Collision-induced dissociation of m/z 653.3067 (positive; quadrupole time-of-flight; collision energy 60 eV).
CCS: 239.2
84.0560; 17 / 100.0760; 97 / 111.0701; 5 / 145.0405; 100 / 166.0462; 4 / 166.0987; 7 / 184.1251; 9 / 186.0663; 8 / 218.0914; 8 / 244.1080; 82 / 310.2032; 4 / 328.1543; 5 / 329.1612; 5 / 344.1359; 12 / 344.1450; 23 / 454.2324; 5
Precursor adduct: [2M+H]+. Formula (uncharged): C16H18N6O2. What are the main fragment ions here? 244.1080 C13H14N3O2+; 145.0405 C8H5N2O+; 100.0760 C5H10NO+. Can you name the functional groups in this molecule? amide, methoxy, benzene ring, pyrrolidine, pyrazole. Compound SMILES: COC1CC(c2nncn2C)N(C(=O)c2n[nH]c3ccccc23)C1. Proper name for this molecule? 3-[(2S,4R)-4-methoxy-2-(4-methyl-4H-1,2,4-triazol-3-yl)pyrrolidine-1-carbonyl]-1H-indazole.
